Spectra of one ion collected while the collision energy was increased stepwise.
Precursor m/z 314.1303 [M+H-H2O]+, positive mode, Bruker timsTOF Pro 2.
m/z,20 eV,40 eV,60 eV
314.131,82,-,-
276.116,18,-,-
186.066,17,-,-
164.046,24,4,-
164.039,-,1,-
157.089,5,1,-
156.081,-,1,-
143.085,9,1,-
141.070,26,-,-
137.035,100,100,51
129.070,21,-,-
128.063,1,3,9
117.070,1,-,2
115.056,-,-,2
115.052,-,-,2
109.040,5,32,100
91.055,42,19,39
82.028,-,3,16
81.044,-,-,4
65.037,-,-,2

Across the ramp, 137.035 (C6H5N2O2+) is the base peak at the low end and 109.040 (C5H5N2O+) at the high end.
Q: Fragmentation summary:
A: 276.116 C14H15FN3O2+, 186.066 C10H8N3O+, 164.046 C7H6N3O2+, 141.070 C11H9+, 137.035 C6H5N2O2+, 129.070 C10H9+, 109.040 C5H5N2O+, 91.055 C7H7+
Q: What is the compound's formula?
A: C17H18FN3O3
Q: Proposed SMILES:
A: c1(C(=O)N2CC(F)C(Cc3ccccc3)C2)c(C(=O)O)cnn1C
